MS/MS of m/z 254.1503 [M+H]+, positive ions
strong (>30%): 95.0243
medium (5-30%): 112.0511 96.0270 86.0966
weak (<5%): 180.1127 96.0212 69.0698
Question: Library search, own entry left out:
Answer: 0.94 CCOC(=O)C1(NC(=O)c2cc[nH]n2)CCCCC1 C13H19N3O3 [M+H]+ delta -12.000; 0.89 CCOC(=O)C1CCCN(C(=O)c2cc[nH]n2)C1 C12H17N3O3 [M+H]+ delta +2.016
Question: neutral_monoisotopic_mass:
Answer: 253.1426
Question: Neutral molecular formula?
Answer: C12H19N3O3
Question: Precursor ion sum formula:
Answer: C12H20N3O3+
Question: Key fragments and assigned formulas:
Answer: 112.0511 C4H6N3O+, 95.0243 C4H3N2O+, 86.0966 C5H12N+
Question: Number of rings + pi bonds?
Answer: 5
Question: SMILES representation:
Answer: CCOC(=O)C(C)(NC(=O)c1cc[nH]n1)C(C)C
Question: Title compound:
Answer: ethyl 2,3-dimethyl-2-[(1H-pyrazol-3-yl)formamido]butanoate
Question: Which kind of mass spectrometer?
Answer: Bruker timsTOF Pro 2
Question: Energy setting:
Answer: 40 eV
Question: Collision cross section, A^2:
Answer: 153.6
